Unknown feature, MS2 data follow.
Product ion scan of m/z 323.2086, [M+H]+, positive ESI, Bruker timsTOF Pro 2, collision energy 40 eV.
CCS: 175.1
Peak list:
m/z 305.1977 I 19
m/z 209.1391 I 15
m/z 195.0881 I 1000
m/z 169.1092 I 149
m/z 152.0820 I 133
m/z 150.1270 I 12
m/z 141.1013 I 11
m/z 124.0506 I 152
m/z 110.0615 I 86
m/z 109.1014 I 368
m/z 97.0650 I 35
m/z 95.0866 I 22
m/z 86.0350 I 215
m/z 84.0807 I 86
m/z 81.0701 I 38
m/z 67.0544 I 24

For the [M+H]+ case the neutral comes to 323.2086 - 1.0073 = 322.2013 Da.
Of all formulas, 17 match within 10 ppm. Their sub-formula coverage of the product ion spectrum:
C9H26N10OS +0.5 ppm, 87%
C14H31N2O4P -2.5 ppm, 96%
C16H26N4O3 +2.6 ppm, 100%
C11H27ClN8O +5.2 ppm, 77%
Most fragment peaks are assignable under C16H26N4O3, so it is kept (+2.6 ppm, RDBE 6).
Can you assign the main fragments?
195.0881 C8H11N4O2+, loss of C8H16O
169.1092 C7H13N4O+, loss of C9H14O2
152.0820 C7H10N3O+, loss of C9H17NO2
124.0506 C5H6N3O+, loss of C11H21NO2
110.0615 C6H8NO+, loss of C10H19N3O2
109.1014 C8H13+, loss of C8H14N4O3
86.0350 C2H4N3O+, loss of C14H23NO2
84.0807 C5H10N+, loss of C11H17N3O3; tetrahydropyridinium (piperidine type)
81.0701 C6H9+, loss of C10H18N4O3
Substructure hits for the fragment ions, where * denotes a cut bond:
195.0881 *C(=O)N1CCC(n2cn[nH]c2=O)CC1
169.1092 *N1CCC(n2cn[nH]c2=O)CC1
152.0820 *CCC(CC*)n1cn[nH]c1=O
110.0615 *C(=O)N1CCC(*)CC1
Formula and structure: C16H26N4O3; CC1(C)CC(C(=O)N2CCC(n3cn[nH]c3=O)CC2)C(C)(C)O1
